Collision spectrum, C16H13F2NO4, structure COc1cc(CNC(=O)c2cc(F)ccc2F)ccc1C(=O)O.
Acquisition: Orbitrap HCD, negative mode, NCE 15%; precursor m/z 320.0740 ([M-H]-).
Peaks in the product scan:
```
102.034 ... 4
113.020 ... 100
118.029 ... 8
132.045 ... 6
134.061 ... 16
157.010 ... 3
160.040 ... 3
162.055 ... 22
206.045 ... 6
256.077 ... 4
276.084 ... 41
320.073 ... 21
```
